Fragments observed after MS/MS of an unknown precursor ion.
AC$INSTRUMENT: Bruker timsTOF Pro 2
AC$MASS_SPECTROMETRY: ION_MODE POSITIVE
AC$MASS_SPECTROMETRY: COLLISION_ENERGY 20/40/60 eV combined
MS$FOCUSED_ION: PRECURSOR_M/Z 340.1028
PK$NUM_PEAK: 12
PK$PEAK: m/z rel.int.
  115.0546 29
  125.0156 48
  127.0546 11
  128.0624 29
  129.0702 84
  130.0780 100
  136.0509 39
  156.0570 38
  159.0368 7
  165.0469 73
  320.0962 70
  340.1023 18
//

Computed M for [M+H]+: 340.1028 - 1.0073 = 339.0955
Taking C16H16ClF2N3O from the 73 candidates at 10 ppm (+1.6 ppm error, RDBE 9).
With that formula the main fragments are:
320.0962 C16H16ClFN3O+, loss of hydrogen fluoride (FH)
165.0469 C10H10Cl+, loss of C6H7F2N3O
156.0570 C6H7FN3O+, loss of C10H10ClF
136.0509 C6H6N3O+, loss of C10H11ClF2
130.0780 C5H9FN3+, loss of C11H8ClFO
129.0702 C10H9+, loss of C6H8ClF2N3O
125.0156 C7H6Cl+, loss of C9H11F2N3O; chlorobenzyl
Which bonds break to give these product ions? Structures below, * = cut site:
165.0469 *C1CC(c2ccccc2Cl)C1
129.0702 *c1ccccc1C1CC(*)C1
125.0156 *C(*)c1ccccc1Cl
Spectrum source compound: Cn1cc(C(=O)NC2CC(c3ccccc3Cl)C2)c(C(F)F)n1, C16H16ClF2N3O.
